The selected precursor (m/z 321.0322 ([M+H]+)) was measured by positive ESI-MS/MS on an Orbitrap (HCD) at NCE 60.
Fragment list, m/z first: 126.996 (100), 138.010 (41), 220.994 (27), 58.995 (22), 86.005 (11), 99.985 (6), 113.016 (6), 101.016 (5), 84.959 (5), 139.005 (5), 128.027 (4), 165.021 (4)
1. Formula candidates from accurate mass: C12H9ClN6OS (+0.7 ppm), C8H10FN6O3PS (-2.3 ppm), C10H11ClFN4O3P (+2.5 ppm), C12H11F2O6P (-3.8 ppm), C9H7ClF2N6O3 (+4.1 ppm); 50 CHNOPSFCl formulas within 5 ppm
2. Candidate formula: C12H9ClN6OS
3. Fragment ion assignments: 126.996 C4H3N2OS+, 113.016 C4H5N2S+, 86.005 C3H4NS+
4. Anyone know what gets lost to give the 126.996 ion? C8H7ClN4
5. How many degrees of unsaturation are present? 11
6. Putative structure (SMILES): O=C(Cn1nnnc1-c1ccc(Cl)cc1)Nc1nccs1
7. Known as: 2-[5-(4-chlorophenyl)-1H-tetraazol-1-yl]-N-(1,3-thiazol-2-yl)acetamide
